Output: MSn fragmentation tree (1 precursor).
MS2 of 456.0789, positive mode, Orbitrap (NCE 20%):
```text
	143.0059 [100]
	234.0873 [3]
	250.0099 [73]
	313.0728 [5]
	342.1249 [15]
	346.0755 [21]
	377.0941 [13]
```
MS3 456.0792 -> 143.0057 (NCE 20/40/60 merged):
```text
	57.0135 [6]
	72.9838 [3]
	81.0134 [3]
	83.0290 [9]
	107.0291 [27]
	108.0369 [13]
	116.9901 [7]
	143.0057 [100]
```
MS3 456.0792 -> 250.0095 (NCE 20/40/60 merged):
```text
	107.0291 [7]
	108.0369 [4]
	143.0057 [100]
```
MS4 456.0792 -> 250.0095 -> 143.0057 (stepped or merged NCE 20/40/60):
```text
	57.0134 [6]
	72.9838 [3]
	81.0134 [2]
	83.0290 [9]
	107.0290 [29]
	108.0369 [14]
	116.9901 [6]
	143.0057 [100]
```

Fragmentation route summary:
C19H20ClFN3O5S+ -(C12H15N3O5S)-> C7H5ClF+
C19H20ClFN3O5S+ -(C10H10N2O3)-> C9H10ClFNO2S+ -(C2H5NO2S)-> C7H5ClF+
- Ion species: [M+H]+
- Give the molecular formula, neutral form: C19H19ClFN3O5S
- What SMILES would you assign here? COc1ccc(OC)c(-c2noc(CN(Cc3c(F)cccc3Cl)S(C)(=O)=O)n2)c1
